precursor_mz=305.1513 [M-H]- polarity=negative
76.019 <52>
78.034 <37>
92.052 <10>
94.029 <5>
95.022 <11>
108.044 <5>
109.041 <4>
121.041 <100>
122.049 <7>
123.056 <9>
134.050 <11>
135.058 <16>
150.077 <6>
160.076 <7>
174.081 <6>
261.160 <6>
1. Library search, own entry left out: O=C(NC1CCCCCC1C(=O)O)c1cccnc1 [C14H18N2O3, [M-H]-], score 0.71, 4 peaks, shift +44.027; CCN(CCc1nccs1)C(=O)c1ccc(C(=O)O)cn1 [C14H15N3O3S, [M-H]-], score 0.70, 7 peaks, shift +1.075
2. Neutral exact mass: 306.1580
3. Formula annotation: C16H22N2O4
4. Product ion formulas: 135.058 C7H7N2O-, 134.050 C7H6N2O-, 121.041 C6H5N2O-, 78.034 C5H4N-, 76.019 C5H2N-
5. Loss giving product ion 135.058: C9H14O3
6. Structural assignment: CC(C)(CNC(=O)c1ccc(C(=O)O)cn1)C1CCCCO1
7. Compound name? 6-{[2-methyl-2-(oxan-2-yl)propyl]carbamoyl}pyridine-3-carboxylic acid
8. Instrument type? Bruker timsTOF Pro 2
9. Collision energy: 60 eV
10. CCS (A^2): 186.9
